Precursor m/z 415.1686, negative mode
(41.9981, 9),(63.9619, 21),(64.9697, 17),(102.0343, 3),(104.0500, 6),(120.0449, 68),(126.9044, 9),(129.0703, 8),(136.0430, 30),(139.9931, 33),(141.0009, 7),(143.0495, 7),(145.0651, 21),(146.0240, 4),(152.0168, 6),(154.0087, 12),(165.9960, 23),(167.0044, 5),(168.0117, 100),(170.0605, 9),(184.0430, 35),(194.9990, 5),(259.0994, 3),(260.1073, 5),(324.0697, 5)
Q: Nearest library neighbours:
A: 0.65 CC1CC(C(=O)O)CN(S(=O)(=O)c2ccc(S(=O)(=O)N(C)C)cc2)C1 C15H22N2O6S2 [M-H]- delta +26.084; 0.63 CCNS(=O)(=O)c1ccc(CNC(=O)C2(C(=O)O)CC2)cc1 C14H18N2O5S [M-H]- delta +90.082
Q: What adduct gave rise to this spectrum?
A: [M-H]-
Q: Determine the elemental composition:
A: C22H28N2O4S
Q: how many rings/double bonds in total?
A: 10
Q: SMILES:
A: CCN(CC)S(=O)(=O)c1ccc(CNC(=O)C2(O)CCc3ccccc3C2)cc1
Q: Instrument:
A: Orbitrap ID-X
Q: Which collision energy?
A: NCE 60%
